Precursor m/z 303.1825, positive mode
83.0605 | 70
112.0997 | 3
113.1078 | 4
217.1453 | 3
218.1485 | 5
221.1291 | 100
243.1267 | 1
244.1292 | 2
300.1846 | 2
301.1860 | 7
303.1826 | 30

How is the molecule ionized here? [M+H]+. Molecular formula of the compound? C16H22N4O2. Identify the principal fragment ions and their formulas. 221.1291 C12H17N2O2+; 113.1078 C6H13N2+; 83.0605 C4H7N2+. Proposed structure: CCN1CCN(C(=O)Cc2ccoc2)CC1c1nccn1C. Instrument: Bruker timsTOF Pro 2. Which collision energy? 20 eV. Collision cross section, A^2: 164.7.
